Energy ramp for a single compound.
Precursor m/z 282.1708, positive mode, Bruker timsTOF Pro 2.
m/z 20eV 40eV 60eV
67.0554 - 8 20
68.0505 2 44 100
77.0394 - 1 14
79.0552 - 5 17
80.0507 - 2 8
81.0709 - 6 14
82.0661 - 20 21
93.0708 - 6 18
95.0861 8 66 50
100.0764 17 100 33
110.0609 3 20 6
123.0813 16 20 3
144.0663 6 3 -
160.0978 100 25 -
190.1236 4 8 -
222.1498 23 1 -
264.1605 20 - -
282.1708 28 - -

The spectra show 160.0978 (C7H14NO3+) as the strongest signal at low energy, with 68.0505 (C4H6N+) taking its place at high energy.
{"adduct": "[M+H]+", "fragments": "264.1605 C15H22NO3+; 222.1498 C13H20NO2+; 160.0978 C7H14NO3+; 123.0813 C8H11O+; 110.0609 C6H8NO+; 100.0764 C5H10NO+; 95.0861 C7H11+; 93.0708 C7H9+", "formula": "C15H23NO4", "smiles": "C1(OC)CC(CC(=O)O)N(C(=O)CC2=CCCCC2)C1", "name": "2-{1-[2-(cyclohex-1-en-1-yl)acetyl]-4-methoxypyrrolidin-2-yl}acetic acid"}
